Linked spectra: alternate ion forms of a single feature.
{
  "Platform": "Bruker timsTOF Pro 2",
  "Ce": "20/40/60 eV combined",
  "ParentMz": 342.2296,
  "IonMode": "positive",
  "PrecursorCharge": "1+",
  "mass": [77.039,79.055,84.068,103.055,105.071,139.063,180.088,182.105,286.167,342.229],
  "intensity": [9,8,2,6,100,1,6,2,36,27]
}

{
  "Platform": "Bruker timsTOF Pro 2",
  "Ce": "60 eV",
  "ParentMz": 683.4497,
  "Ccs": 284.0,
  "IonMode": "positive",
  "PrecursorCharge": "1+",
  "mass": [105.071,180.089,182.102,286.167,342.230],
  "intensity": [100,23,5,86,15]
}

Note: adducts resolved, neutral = 341.2223 from 342.2296 as [M+H]+, 341.2212 from 683.4497 as [2M+H]+.
1. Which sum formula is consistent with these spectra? C19H27N5O
2. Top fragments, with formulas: from the [M+H]+ precursor, 286.167 C15H20N5O+; 180.088 C7H10N5O+; 105.071 C8H9+; 79.055 C6H7+; 77.039 C6H5+
3. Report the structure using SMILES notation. n1(C(C)(C)C)cnc(C(=O)N2CCN(Cc3ccccc3C)CC2)n1
4. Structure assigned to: 1-(1-tert-butyl-1H-1,2,4-triazole-3-carbonyl)-4-[(2-methylphenyl)methyl]piperazine
